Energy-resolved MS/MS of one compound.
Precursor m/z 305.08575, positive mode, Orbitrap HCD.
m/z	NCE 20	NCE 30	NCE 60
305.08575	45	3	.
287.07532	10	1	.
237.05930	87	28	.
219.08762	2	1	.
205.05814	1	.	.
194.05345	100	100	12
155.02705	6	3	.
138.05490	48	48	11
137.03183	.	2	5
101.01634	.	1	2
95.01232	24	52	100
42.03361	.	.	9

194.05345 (C6H7F3N3O+) is most intense at low collision energy but is overtaken by 95.01232 (C5H3O2+) at high collision energy.
1. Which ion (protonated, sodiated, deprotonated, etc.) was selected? [M+H]+
2. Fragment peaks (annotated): 237.05930 C7H8F3N4O2+, 194.05345 C6H7F3N3O+, 138.05490 C7H8NO2+, 95.01232 C5H3O2+
3. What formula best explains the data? C11H11F3N4O3
4. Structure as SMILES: Cn1c(C(F)(F)F)nn(CCNC(=O)c2ccco2)c1=O
